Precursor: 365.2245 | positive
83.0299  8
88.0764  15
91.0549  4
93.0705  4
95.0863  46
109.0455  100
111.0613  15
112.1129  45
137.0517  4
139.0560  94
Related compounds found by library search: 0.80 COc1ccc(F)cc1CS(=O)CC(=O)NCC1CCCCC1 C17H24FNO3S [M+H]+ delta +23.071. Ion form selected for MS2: [M+H]+. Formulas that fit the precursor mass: C22H33ClO2 (+0.9 ppm), C20H29FN2O3 (+2.8 ppm), C13H26F2N8O2 (+7.0 ppm); 34 CHNOPSFCl formulas within 10 ppm. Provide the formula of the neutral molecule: C20H29FN2O3. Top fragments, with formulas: 139.0560 C8H8FO+, 112.1129 C7H14N+, 111.0613 C7H8F+, 109.0455 C7H6F+, 95.0863 C7H11+, 88.0764 C4H10NO+, 83.0299 C5H4F+. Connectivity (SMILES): COc1ccc(F)cc1CC(=O)NC(C)C1(N2CCOCC2)CCCC1. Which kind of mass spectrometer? Bruker timsTOF Pro 2. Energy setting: 60 eV. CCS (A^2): 182.0.
